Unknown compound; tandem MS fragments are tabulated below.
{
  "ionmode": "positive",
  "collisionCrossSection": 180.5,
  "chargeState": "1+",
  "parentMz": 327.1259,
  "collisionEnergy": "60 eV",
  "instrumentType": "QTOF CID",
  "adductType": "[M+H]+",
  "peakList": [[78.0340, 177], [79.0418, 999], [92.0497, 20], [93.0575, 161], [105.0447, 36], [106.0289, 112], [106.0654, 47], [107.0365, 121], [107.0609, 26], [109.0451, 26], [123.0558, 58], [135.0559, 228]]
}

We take [M+H]+, so the intact neutral weighs 327.1259 - 1.0073 = 326.1186 Da.
Taking C17H15FN4O2 from the 55 candidates at 10 ppm (+2.2 ppm error, RDBE 12).
Explained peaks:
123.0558 C6H7N2O+, loss of C11H9FN2O
106.0289 C6H4NO+, loss of C11H12FN3O
105.0447 C6H5N2+, loss of C11H11FN2O2
78.0340 C5H4N+, loss of C12H12FN3O2
Rough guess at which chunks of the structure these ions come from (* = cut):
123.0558 *NC(=O)c1ccncc1
106.0289 *C(=O)c1ccncc1
78.0340 *c1ccncc1
Everything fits Cc1ccc(-c2noc(CCNC(=O)c3ccncc3)n2)cc1F, a C17H15FN4O2 molecule.
Isomers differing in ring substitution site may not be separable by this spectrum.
